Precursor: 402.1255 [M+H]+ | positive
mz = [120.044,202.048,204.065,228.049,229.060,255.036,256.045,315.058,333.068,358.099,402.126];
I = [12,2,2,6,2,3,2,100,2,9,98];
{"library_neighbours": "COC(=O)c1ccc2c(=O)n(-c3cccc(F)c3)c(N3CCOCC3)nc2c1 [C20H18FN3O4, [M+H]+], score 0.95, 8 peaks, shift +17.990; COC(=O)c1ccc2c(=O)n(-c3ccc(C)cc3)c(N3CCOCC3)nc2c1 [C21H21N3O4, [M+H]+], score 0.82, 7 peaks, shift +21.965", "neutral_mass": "401.1187", "candidate_formulas": "C20H17F2N3O4 (-1.2 ppm), C10H21ClF5N7S (-1.4 ppm), C16H29Cl2NO4S (-3.0 ppm), C9H20ClF4N7O4 (-4.8 ppm), C18H16F5N3O2 (+4.9 ppm); 81 CHNOPSFCl formulas within 5 ppm", "formula": "C20H17F2N3O4", "name": "METHYL 3-(3,5-DIFLUOROPHENYL)-2-(MORPHOLIN-4-YL)-4-OXO-3,4-DIHYDROQUINAZOLINE-7-CARBOXYLATE", "smiles": "COC(=O)c1ccc2c(=O)n(-c3cc(F)cc(F)c3)c(N3CCOCC3)nc2c1", "instrument": "Orbitrap ID-X", "collision_energy": "stepped or merged NCE 20/45/60"}
